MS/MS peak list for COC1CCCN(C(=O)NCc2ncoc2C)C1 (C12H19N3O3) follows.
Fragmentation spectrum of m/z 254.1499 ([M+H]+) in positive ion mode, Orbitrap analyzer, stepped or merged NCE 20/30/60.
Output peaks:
medium (5–30 %): 96.0440 [C5H6NO+], 70.0648 [C4H8N+], 56.0493 [C3H6N+], 139.0499 [C6H7N2O2+], 159.1125 [C7H15N2O2+], 254.1498 [C12H20N3O3+], 42.0337 [C2H4N+], 82.0648 [C5H8N+], 55.0540 [C4H7+]
large (> 30 %): 116.1066 [C6H14NO+], 84.0804 [C5H10N+], 142.0860 [C7H12NO2+]
